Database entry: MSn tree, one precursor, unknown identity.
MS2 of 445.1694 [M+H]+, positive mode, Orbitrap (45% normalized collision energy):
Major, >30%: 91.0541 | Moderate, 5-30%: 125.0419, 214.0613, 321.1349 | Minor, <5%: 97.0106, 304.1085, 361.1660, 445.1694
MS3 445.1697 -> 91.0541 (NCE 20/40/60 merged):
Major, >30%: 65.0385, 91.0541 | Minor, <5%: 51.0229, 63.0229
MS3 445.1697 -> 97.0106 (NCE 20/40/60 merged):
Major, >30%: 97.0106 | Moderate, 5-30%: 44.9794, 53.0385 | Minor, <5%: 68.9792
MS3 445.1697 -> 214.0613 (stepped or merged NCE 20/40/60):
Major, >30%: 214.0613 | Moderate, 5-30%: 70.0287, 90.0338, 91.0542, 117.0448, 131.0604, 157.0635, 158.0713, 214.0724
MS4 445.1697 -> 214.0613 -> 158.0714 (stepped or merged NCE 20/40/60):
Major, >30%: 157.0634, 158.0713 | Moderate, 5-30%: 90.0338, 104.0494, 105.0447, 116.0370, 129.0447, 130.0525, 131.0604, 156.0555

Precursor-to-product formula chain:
C25H25N4O2S+ -(C18H18N4O2S)-> C7H7+
C25H25N4O2S+ -(C20H20N4O2)-> C5H5S+
C25H25N4O2S+ -(C14H17NS)-> C11H8N3O2+ -(C2O2)-> C9H8N3+
{"formula": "C25H24N4O2S", "smiles": "CCC(NC(=O)c1ccc2c(c1)nc1n2CCN(Cc2ccccc2)C1=O)c1cccs1"}
